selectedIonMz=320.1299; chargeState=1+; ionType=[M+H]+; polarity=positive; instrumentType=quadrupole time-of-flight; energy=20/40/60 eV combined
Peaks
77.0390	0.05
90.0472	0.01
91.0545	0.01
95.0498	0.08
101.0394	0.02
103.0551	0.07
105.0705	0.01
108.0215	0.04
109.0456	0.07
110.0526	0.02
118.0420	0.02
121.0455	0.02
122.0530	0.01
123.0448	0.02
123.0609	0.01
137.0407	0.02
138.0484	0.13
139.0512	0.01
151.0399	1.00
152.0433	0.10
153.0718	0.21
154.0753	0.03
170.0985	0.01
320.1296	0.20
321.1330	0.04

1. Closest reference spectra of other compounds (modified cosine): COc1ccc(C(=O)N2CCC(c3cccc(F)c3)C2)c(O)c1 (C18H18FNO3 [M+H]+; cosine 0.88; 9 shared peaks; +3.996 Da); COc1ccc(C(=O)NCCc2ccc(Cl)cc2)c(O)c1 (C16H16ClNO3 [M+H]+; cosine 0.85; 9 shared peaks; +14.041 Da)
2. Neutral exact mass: 319.1220
3. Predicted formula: C17H18FNO4
4. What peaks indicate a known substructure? 109.0456 = fluorobenzyl, 77.0390 = phenyl
5. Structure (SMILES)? COc1ccc(C(=O)NCCc2ccc(OC)c(F)c2)c(O)c1
